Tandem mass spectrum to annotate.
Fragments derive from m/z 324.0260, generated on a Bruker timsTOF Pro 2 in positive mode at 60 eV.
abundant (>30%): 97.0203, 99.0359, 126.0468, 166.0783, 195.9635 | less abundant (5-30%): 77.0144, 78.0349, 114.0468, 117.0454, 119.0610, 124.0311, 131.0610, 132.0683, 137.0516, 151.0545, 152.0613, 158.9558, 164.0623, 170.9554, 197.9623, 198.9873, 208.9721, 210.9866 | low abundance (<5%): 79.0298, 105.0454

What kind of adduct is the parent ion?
[M+H]+
Formula:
C12H11BrFN5
Inferred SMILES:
Fc1cnc(N2CCCC2c2ncc(Br)cn2)nc1
Exam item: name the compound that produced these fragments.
2-[2-(5-bromopyrimidin-2-yl)pyrrolidin-1-yl]-5-fluoropyrimidine
